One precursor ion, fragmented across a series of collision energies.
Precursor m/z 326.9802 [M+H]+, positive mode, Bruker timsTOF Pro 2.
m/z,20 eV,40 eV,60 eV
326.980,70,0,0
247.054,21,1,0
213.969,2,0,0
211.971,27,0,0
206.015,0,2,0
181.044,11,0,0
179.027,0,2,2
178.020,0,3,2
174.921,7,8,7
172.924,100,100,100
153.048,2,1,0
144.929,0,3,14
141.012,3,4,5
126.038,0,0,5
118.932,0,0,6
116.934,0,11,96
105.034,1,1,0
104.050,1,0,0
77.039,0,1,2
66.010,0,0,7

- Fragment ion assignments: 247.054 C12H11N2O2S+; 211.971 C8H7BrNO+; 181.044 C8H9N2OS+; 172.924 C5H2BrO2+; 144.929 C4H2BrO+; 116.934 C3H2Br+
- What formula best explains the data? C12H11BrN2O2S
- Suggested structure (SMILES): Cc1csc(N(C(=O)c2ccc(Br)o2)C2CC2)n1
